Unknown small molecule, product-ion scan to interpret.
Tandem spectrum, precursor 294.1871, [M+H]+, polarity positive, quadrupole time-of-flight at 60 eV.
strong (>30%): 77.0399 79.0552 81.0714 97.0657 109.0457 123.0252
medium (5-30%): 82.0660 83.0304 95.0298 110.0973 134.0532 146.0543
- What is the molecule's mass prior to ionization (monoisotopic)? 293.1791
- Which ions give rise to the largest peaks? 146.0543 C10H7F+, 134.0532 C9H7F+, 123.0252 C7H4FO+, 109.0457 C7H6F+, 97.0657 C6H9O+, 95.0298 C6H4F+, 82.0660 C5H8N+, 81.0714 C6H9+
- Peak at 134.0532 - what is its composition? C9H7F+
- Which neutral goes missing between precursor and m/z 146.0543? C7H18NO2
- Molecular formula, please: C17H24FNO2
- Total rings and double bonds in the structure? 6
- What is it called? {[(2R,3S)-2-(4-fluorophenyl)oxolan-3-yl]methyl}[1-(oxolan-3-yl)ethyl]amine
- Propose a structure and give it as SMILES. CC(NCC1CCOC1c1ccc(F)cc1)C1CCOC1
